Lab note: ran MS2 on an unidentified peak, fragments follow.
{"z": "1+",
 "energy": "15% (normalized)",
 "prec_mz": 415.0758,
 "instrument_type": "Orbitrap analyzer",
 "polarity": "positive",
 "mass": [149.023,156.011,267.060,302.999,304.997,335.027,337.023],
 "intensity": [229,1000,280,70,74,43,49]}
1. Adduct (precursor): [M+H]+
2. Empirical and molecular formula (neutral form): C20H15FN2O5S
3. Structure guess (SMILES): O=C(O)c1ccccc1C(=O)Nc1ccc(S(=O)(=O)Nc2ccc(F)cc2)cc1
